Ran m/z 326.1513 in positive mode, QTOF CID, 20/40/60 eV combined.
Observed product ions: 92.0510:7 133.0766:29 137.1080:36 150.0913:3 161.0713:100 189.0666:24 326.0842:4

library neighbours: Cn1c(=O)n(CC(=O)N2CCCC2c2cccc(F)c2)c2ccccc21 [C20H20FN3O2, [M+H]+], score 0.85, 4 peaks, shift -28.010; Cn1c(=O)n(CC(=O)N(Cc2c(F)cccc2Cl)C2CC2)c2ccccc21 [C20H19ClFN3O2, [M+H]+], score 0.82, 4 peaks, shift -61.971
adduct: [M+H]+
formula: C18H19N3O3
fragments: 189.0666 C10H9N2O2+; 161.0713 C9H9N2O+; 150.0913 C9H12NO+; 133.0766 C8H9N2+; 92.0510 C6H6N+
groups: amide; alcohol; benzene ring; imidazole
smiles: Cn1c(=O)n(CC(=O)Nc2ccc(CCO)cc2)c2ccccc21
